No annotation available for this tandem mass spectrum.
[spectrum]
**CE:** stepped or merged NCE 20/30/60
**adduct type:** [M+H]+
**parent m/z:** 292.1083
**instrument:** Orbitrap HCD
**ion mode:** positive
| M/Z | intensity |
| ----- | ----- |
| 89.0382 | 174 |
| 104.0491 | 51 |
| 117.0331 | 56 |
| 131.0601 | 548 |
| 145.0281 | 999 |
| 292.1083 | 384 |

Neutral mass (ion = [M+H]+): 292.1083 - 1.0073 = 291.1010 Da.
Even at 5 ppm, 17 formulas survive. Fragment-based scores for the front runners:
C8H15FN7O2P +0.5 ppm, 100%
C17H13N3O2 +0.8 ppm, 100%
C10H13N9S -1.5 ppm, 97%
C14H14FN3O3 -3.1 ppm, 100%
C15H18NO3P -4.8 ppm, 70%
Candidate C17H13N3O2 preferred (+0.8 ppm, RDBE 13); candidates such as C14H14FN3O3 achieve the same coverage only with more heteroatom kinds.
Explaining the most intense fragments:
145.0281 C9H5O2+, loss of C8H9N3
131.0601 C8H7N2+, loss of C9H7NO2
117.0331 C8H5O+, loss of C9H9N3O
89.0382 C7H5+, loss of C10H9N3O2
Fragment-to-structure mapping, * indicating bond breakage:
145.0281 *C(=O)c1coc2ccccc12
131.0601 *Cc1nc2ccccc2[nH]1
117.0331 *c1coc2ccccc12
With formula C17H13N3O2, the structure that explains the spectrum is O=C(NCc1nc2ccccc2[nH]1)c1coc2ccccc12.
